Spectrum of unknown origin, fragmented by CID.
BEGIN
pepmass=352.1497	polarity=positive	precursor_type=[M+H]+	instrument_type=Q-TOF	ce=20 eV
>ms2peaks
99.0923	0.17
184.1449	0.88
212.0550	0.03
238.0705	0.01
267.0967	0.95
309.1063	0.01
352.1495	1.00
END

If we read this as [M+H]+, the neutral should be 352.1497 - 1.0073 = 351.1424 Da.
Within 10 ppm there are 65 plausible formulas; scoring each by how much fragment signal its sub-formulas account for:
C11H22ClN7O4 +0.7 ppm, 100%
C15H16F3N7 +1.4 ppm, 100%
C16H21N3O6 -1.7 ppm, 100%
C17H22FN3O2S +2.1 ppm, 100%
C17H17N7O2 -5.6 ppm, 100%
Tie-break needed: C17H22FN3O2S = C15H16F3N7 on fragment coverage. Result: C17H22FN3O2S (+2.1 ppm, RDBE 8).
Assigned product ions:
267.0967 C13H16FN2OS+, loss of C4H7NO
212.0550 C10H11FNOS+, loss of C7H12N2O
184.1449 C9H18N3O+, loss of C8H5FOS
99.0923 C5H11N2+, loss of C12H12FNO2S
Substructures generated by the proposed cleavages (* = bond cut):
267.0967 *CN1CCN(C(=O)CSc2ccc(F)cc2)CC1
184.1449 *N1CCN(CC(=O)NCC=C)CC1
99.0923 *CN1CCN(*)CC1
The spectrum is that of 2-(4-{2-[(4-fluorophenyl)sulfanyl]acetyl}piperazin-1-yl)-N-(prop-2-en-1-yl)acetamide, C17H22FN3O2S, SMILES C=CCNC(=O)CN1CCN(C(=O)CSc2ccc(F)cc2)CC1.
